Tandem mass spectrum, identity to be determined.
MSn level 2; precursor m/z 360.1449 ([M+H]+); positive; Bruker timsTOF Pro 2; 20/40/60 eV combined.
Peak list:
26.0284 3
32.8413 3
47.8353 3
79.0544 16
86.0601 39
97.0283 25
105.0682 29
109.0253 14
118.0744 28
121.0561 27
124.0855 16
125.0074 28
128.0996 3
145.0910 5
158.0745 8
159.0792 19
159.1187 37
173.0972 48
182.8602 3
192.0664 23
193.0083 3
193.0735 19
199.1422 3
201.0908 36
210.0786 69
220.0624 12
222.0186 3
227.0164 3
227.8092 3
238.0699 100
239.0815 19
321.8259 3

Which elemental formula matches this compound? C19H21NO6
Give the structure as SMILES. C1COCC(C(=O)O)N1C(=O)c1ccc(COc2ccc(C)cc2C)o1
